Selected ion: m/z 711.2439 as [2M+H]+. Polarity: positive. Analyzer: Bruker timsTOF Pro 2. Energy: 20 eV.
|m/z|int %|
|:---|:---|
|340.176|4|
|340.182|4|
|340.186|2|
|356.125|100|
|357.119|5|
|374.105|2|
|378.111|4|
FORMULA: C18H17N3O5
PRECURSOR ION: C36H35N6O10+
